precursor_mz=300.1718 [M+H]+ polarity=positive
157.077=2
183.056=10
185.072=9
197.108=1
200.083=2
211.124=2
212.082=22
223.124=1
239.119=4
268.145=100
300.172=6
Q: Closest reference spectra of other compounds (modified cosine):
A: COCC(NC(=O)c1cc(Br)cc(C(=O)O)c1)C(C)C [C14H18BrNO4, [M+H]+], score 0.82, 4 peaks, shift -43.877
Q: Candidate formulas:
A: C14H22FN3O3 (0.0 ppm), C17H21N3O2 (+3.8 ppm), C13H27ClFNO3 (-6.1 ppm); 22 CHNOPSFCl formulas within 10 ppm
Q: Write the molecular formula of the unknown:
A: C17H21N3O2
Q: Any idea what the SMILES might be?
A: CCC1CCN1C(=O)c1cnn(-c2ccccc2)c1COC
Q: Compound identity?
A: 4-(2-ethylazetidine-1-carbonyl)-5-(methoxymethyl)-1-phenyl-1H-pyrazole
Q: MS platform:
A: Bruker timsTOF Pro 2
Q: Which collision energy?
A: 20 eV
Q: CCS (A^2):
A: 170.3
